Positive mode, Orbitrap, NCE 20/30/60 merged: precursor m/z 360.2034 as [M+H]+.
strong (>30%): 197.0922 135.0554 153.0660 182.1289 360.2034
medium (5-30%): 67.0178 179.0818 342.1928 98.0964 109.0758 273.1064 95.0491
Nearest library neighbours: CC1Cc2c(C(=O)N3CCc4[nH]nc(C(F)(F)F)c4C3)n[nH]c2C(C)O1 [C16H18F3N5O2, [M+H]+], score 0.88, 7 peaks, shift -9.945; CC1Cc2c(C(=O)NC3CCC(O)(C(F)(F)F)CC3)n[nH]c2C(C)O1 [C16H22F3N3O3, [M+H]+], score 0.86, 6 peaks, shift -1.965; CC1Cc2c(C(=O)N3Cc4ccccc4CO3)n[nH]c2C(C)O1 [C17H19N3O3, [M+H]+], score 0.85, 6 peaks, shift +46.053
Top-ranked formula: C18H25N5O3
Interpreted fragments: 182.1289 C9H16N3O+, 179.0818 C9H11N2O2+, 153.0660 C7H9N2O2+, 135.0554 C7H7N2O+, 67.0178 C4H3O+
Proposed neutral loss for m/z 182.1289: C9H10N2O2
Best-matching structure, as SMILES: Cc1noc(C2(C)CCN(C(=O)c3n[nH]c4c3CC(C)OC4C)CC2)n1
